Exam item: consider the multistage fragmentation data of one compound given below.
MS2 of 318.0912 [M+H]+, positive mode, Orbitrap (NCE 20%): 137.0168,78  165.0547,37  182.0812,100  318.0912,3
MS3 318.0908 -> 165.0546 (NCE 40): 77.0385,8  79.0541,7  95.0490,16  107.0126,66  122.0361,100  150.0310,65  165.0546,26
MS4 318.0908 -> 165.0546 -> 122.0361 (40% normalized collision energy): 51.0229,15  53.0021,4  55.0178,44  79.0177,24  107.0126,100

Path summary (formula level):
C15H16N3O3S+ -(C6H7N3S)-> C9H9O3+ -(C2H3O)-> C7H6O2+
1. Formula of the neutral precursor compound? C15H15N3O3S
2. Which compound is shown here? 2,6-dimethoxy-N-(pyridin-3-ylcarbamothioyl)benzamide
3. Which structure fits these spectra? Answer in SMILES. COc1cccc(OC)c1C(=O)NC(=S)Nc1cccnc1
